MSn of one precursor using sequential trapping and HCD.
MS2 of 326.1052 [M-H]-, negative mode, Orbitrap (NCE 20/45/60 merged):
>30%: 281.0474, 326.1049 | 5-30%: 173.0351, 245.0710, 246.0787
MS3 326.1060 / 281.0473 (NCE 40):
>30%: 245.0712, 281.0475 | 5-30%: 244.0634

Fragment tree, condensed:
C18H17ClN3O-, minus C2H7N gives C16H10ClN2O-
{"formula": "C18H18ClN3O", "smiles": "CCNCc1cc(Nc2ccnc3cc(Cl)ccc23)ccc1O", "name": "desethylamodiaquine"}
